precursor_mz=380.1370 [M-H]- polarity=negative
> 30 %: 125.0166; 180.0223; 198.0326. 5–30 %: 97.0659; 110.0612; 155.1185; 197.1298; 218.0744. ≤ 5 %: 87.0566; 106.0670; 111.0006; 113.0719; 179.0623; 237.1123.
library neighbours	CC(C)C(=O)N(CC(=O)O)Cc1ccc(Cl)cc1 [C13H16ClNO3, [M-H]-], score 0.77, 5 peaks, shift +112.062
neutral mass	381.1455
formula	C18H24ClN3O4
fragments	198.0326 C9H9ClNO2-, 180.0223 C9H7ClNO-, 125.0166 C7H6Cl-
smiles	CN(C)C(=O)N1CCC(C(=O)N(CC(=O)O)Cc2ccc(Cl)cc2)CC1
instrument	Bruker timsTOF Pro 2
collision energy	40 eV
ccs	201.0
